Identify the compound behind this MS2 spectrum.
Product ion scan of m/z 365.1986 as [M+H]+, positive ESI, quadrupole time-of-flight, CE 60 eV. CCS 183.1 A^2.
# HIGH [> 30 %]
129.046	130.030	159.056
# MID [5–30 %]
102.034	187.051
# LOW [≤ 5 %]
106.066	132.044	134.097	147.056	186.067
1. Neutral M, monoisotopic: 364.1899
2. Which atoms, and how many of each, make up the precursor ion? C21H25N4O2+
3. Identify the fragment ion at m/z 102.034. C7H4N+
4. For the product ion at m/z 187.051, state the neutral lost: C11H18N2
5. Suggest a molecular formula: C21H24N4O2
6. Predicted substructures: amide; aniline nitrogen; benzene ring; pyrimidine
7. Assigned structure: CCN(CCCNC(=O)Cn1cnc2ccccc2c1=O)c1ccccc1
